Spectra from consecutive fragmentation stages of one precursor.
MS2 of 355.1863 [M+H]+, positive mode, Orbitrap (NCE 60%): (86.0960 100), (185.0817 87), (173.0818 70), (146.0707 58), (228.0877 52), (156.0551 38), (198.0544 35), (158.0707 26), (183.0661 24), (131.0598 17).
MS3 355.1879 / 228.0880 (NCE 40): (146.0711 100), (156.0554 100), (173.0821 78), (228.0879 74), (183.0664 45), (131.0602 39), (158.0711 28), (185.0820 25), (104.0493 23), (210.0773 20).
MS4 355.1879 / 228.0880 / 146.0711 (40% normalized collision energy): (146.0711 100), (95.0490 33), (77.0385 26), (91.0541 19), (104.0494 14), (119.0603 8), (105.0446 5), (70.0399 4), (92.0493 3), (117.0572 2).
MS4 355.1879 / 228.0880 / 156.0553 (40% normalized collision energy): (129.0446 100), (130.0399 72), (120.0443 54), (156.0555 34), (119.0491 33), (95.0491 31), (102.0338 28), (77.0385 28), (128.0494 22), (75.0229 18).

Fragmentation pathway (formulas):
C18H23N6O2+, minus C7H13NO gives C11H10N5O+, minus C3H2N2O gives C8H8N3+
C18H23N6O2+, minus C7H13NO gives C11H10N5O+, minus C2H4N2O gives C9H6N3+
FORMULA: C18H22N6O2
SMILES: CC(=O)NC(CC(C)C)c1nc(Cc2nncn2-c2ccccc2)no1
